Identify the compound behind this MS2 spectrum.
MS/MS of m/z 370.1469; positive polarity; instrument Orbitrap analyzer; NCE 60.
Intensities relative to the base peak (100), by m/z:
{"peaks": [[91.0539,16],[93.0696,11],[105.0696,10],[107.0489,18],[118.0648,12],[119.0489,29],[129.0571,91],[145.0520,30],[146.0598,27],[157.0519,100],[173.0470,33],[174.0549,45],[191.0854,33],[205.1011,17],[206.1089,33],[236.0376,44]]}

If [M+H]+ is correct, the neutral compound is 370.1469 - 1.0073 = 369.1396 Da.
With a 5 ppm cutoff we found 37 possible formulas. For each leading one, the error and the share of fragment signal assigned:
C21H23NO3S -0.7 ppm, 100%
C12H25FN5O3PS -1.0 ppm, 95%
C19H17F2N5O -1.3 ppm, 86%
C14H20FN7O2S +3.5 ppm, 92%
C16H18F3N5O2 -4.4 ppm, 91%
Given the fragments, C21H23NO3S is the most plausible formula (-0.7 ppm; RDBE 11).
The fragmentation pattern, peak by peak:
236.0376 C11H10NO3S+, loss of C10H14
206.1089 C16H14+, loss of C5H10NO3S
205.1011 C16H13+, loss of C5H11NO3S
191.0854 C15H11+, loss of C6H13NO3S
107.0489 C7H7O+, loss of C14H17NO2S
Suggested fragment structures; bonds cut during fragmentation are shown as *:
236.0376 *C1=C(c2ccc(S(C)(=O)=O)cc2)CN(*)C1=O
Verdict: Imrecoxib, formula C21H23NO3S, SMILES CCCN1CC(c2ccc(S(C)(=O)=O)cc2)=C(c2ccc(C)cc2)C1=O.
